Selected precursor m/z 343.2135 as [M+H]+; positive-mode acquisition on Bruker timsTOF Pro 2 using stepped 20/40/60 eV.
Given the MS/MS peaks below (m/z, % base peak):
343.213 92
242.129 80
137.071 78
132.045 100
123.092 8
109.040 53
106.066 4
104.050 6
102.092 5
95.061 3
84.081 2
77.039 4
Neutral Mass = 342.2056
Precursor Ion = C19H27N4O2+
Fragments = 242.129 C14H16N3O+; 137.071 C7H9N2O+; 132.045 C8H6NO+
Diagnostic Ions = 77.039 = phenyl
Formula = C19H26N4O2
Rdbe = 9
Groups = amide; alcohol; tertiary amine; benzene ring; piperidine; pyrazole
Smiles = CCn1ncc(C(=O)Nc2ccccc2CN2CCC(O)CC2)c1C
